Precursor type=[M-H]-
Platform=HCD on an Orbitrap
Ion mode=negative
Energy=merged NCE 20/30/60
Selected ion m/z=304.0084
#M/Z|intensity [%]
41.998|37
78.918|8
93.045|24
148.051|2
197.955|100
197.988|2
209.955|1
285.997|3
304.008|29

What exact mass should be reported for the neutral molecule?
305.0164
Provide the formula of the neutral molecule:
C13H12BrN3O
Give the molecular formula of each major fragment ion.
285.997 C13H9BrN3-, 197.955 C7H5BrNO-, 93.045 C5H5N2-, 78.918 Br-, 41.998 CNO-
Connectivity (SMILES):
O=C(c1ccc(Br)cc1)N1CCc2nc[nH]c2C1
